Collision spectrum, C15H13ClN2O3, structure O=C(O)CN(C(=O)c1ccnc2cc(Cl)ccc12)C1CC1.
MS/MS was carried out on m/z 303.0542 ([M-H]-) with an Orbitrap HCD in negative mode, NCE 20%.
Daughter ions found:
TALL [>30%]: 231.0696 [C13H12ClN2-]
MEDIUM [5-30%]: 162.0116 [C9H5ClN-], 303.0549 [C15H12ClN2O3-], 176.0273
SHORT [<5%]: 259.0650 [C14H12ClN2O-], 257.0497 [C14H10ClN2O-], 216.0100, 195.0930 [C13H11N2-], 216.0461, 229.0546 [C13H10ClN2-]
